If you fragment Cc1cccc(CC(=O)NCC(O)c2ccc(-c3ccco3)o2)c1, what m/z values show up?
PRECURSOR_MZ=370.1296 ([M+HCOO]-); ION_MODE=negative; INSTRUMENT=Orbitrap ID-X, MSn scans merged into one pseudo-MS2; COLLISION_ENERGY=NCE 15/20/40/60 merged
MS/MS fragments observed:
41.998 3 CNO-
44.998 100
79.019 5 C5H3O-
84.009 8 C3H2NO2-
105.071 6 C8H9-
190.087 13 C11H12NO2-
324.125 12 C19H18NO4-
